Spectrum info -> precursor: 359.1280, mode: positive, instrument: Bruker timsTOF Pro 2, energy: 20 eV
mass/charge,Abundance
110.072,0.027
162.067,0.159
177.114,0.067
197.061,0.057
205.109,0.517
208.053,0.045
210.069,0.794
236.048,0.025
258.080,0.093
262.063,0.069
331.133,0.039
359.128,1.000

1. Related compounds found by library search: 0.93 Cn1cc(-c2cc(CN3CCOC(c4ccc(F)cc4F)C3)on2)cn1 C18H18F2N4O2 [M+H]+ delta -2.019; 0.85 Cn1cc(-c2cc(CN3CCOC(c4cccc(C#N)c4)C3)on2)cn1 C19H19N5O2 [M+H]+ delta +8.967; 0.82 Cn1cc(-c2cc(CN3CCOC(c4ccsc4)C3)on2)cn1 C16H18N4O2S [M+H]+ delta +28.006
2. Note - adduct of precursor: [M+H]+
3. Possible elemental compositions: C18H19ClN4O2 (+3.0 ppm), C12H26N2O6S2 (-7.0 ppm), C12H19F4N4O2P (+7.1 ppm), C11H24ClFN6S2 (+8.6 ppm), C13H21F3N2O4S (+9.2 ppm); 96 CHNOPSFCl formulas within 10 ppm
4. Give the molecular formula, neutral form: C18H19ClN4O2
5. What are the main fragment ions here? 331.133 C17H20ClN4O+, 262.063 C14H13ClNO2+, 210.069 C11H13ClNO+, 208.053 C11H11ClNO+, 205.109 C10H13N4O+
6. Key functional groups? tertiary amine, benzene ring, morpholine, pyrazole, aryl chloride
7. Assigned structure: Cn1cc(-c2cc(CN3CCOC(c4ccccc4Cl)C3)on2)cn1
